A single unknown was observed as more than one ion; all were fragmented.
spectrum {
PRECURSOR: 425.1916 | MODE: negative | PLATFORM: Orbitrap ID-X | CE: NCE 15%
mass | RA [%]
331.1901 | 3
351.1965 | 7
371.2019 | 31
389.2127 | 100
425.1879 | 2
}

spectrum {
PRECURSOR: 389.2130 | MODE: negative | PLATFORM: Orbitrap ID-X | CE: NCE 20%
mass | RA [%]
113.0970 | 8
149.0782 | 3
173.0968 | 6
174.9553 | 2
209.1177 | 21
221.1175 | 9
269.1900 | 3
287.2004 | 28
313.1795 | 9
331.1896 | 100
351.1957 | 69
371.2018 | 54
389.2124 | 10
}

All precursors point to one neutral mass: 390.2222 from 425.1916 as [M+Cl]-, 390.2203 from 389.2130 as [M-H]-.
Give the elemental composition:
C20H32F2O5
Dominant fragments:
from the [M-H]- precursor, 371.2018 C20H29F2O4-; 351.1957 C20H28FO4-; 331.1896 C20H27O4-; 221.1175 C13H17O3-; 209.1177 C12H17O3-
Which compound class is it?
Eicosanoids
Output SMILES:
CCCCC(F)(F)C1(O)CCC2C(CC(=O)C2CCCCCCC(=O)O)O1
Annotated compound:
Lubiprostone
